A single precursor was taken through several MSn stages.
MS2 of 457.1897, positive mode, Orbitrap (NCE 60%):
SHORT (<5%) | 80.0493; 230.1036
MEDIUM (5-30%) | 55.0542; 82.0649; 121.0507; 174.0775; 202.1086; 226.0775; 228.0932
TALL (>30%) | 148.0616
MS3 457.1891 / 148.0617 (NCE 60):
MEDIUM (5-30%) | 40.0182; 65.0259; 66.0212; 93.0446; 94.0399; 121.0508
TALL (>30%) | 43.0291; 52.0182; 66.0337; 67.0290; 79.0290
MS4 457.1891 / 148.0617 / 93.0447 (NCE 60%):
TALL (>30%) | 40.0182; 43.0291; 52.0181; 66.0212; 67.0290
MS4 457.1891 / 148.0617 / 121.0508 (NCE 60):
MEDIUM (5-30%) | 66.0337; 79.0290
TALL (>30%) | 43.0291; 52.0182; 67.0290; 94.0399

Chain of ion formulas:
C24H22FN8O+, minus C18H16FN3O gives C6H6N5+, minus CHN3 gives C5H5N2+
C24H22FN8O+, minus C18H16FN3O gives C6H6N5+, minus CHN gives C5H5N4+
1. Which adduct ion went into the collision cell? [M+H]+
2. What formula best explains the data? C24H21FN8O
3. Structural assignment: O=C(Nc1ccc2nc(-c3cccc(F)c3)[nH]c2c1)C1CCN(c2ccc3nncn3n2)CC1
